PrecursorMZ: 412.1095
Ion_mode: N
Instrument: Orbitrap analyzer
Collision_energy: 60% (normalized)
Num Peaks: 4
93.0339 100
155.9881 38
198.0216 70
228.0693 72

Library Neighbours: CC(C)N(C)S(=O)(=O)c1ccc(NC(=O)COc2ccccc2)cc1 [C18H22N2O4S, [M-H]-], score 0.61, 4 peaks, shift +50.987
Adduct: [M+Cl]-
Formula: C18H23N3O4S
Precursor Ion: C18H23ClN3O4S-
Smiles: CCC(C)NS(=O)(=O)c1ccc(OCC(=O)NCc2ccncc2)cc1
